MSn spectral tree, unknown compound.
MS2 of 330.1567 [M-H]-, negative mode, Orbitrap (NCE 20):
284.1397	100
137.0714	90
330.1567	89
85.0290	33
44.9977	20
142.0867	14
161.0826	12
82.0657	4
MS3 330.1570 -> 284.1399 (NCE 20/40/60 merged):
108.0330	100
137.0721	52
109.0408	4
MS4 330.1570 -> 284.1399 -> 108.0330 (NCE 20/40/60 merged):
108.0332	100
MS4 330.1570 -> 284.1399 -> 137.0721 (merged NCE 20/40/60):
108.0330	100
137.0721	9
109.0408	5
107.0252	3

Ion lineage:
C16H20N5O3- -(H2N2O)-> C16H18N3O2- -(C11H14NO)-> C5H4N2O-
C16H20N5O3- -(H2N2O)-> C16H18N3O2- -(C9H9NO)-> C7H9N2O-
Which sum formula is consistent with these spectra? C16H21N5O3. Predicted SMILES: Cc1nn(C)c2ncc(NC(=O)N3CCOC4(CCOC4)C3)cc12.
